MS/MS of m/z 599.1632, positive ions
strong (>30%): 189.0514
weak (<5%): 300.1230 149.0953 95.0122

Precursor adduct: [2M+H]+
Neutral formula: C14H12F3NO3
What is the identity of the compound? N-{[4-(2,2,2-trifluoroethoxy)phenyl]methyl}furan-2-carboxamide
Suggested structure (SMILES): O=C(NCc1ccc(OCC(F)(F)F)cc1)c1ccco1
MS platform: Bruker timsTOF Pro 2
Energy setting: 60 eV
CCS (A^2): 234.4
